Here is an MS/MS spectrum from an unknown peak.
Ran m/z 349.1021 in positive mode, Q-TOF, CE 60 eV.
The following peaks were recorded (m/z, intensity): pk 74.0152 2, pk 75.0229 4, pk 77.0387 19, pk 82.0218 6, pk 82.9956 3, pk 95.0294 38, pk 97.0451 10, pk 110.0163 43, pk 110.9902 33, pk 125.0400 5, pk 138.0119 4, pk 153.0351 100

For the [M+H]+ case the neutral comes to 349.1021 - 1.0073 = 348.0948 Da.
Filtering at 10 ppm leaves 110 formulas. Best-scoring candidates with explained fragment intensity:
C10H17FN8OS2 -0.7 ppm, 100%
C17H17FN2O3S +1.2 ppm, 100%
C16H19ClF2O4 +2.4 ppm, 100%
C15H19F2O5P +2.9 ppm, 100%
Coverage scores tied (C17H17FN2O3S, C16H19ClF2O4); formula set to C17H17FN2O3S (+1.2 ppm, RDBE 10).
The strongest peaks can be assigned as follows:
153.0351 C8H6FO2+, loss of C9H12N2OS
138.0119 C7H3FO2+, loss of C10H15N2OS
125.0400 C7H6FO+, loss of C10H12N2O2S
110.9902 C5H3OS+, loss of C12H15FN2O2
110.0163 C6H3FO+, loss of C11H15N2O2S
97.0451 C6H6F+, loss of C11H12N2O3S
95.0294 C6H4F+, loss of C11H14N2O3S
82.0218 C5H3F+, loss of C12H15N2O3S
77.0387 C6H5+, loss of C11H13FN2O3S; phenyl
Bond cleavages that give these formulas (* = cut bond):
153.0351 *C(=O)c1ccc(OC)cc1F
138.0119 *Oc1ccc(C(*)=O)c(F)c1
125.0400 *c1ccc(OC)cc1F
110.9902 *C(=O)c1cccs1
Identified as COc1ccc(C(=O)N2CCN(C(=O)c3cccs3)CC2)c(F)c1 (molecular formula C17H17FN2O3S).
